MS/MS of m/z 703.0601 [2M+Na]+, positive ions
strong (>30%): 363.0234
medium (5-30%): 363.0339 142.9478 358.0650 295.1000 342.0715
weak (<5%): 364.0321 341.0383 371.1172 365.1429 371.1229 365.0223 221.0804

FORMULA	C14H13FN2O3S2
PRECURSOR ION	C28H26F2N4NaO6S4+
INSTRUMENT	Bruker timsTOF Pro 2
COLLISION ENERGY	20/40 eV combined
